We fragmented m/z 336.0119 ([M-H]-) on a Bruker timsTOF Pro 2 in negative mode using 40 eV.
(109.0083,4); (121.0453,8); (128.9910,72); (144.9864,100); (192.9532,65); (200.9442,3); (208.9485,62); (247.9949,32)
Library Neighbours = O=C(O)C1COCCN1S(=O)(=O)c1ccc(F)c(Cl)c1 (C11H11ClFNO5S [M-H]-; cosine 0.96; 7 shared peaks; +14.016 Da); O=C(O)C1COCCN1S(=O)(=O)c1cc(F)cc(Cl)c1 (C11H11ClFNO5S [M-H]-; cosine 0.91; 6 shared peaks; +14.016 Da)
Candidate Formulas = C12H13ClFNO5S (+1.4 ppm), C13H15Cl2FNO2P (-2.9 ppm), C11H10F3N3O2S2 (+7.5 ppm), C9H8F5NO7 (-8.7 ppm), C13H3F4N5O2 (-9.2 ppm); 99 CHNOPSFCl formulas within 10 ppm
Formula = C12H13ClFNO5S
Smiles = CC1OCCN(S(=O)(=O)c2ccc(F)c(Cl)c2)C1C(=O)O
